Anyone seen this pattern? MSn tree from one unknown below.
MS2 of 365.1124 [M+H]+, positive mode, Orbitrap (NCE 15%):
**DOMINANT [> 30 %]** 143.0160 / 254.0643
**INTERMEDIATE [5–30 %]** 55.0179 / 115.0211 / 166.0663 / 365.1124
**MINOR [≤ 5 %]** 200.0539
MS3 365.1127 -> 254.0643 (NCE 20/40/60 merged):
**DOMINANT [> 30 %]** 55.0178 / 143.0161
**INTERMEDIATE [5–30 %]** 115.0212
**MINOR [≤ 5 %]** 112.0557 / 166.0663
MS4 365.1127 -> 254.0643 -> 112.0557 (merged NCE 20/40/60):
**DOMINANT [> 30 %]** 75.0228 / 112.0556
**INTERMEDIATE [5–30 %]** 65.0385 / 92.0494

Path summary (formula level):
C18H19F2N2O2S+ -(C6H6FN)-> C12H13FNO2S+ -(C6H6O2S)-> C6H7FN+
1. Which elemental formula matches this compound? C18H18F2N2O2S
2. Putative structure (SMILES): O=C(CCSCCC(=O)Nc1cccc(F)c1)Nc1cccc(F)c1
